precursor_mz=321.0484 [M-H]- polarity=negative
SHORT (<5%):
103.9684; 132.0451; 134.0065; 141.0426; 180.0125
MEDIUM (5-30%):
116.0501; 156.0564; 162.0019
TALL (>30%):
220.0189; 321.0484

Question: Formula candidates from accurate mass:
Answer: C13H14N4O2S2 (-0.4 ppm), C7H20Cl2N6S2 (-3.5 ppm), C12H18O6S2 (+3.7 ppm); 99 CHNOPSFCl formulas within 10 ppm
Question: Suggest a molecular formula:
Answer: C13H14N4O2S2
Question: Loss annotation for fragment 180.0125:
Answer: C5H7N3S
Question: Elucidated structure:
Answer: Cc1ccc(C#N)cc1S(=O)(=O)Nc1nnc(C(C)C)s1
Question: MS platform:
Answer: Bruker timsTOF Pro 2
Question: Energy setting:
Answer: stepped 20/40/60 eV
Question: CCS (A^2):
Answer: 170.7
